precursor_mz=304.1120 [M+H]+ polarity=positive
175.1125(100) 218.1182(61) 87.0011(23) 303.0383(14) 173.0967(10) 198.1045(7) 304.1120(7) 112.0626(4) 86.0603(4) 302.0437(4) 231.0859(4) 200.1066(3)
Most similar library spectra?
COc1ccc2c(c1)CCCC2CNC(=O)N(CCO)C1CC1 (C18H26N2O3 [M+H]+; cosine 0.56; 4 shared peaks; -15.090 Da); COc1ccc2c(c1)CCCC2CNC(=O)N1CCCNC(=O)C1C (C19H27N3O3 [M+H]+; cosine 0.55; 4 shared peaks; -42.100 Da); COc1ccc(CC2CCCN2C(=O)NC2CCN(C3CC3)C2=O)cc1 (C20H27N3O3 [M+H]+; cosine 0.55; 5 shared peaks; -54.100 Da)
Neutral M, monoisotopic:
303.1041
Best-fit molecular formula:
C15H17N3O2S
To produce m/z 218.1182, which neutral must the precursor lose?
C2H2N2S
Predicted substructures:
amide, methoxy, benzene ring
What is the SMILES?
C(=O)(NCC1CCCc2cc(OC)ccc21)c1cnns1
Instrument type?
Bruker timsTOF Pro 2
Energy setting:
20 eV
CCS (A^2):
167.8
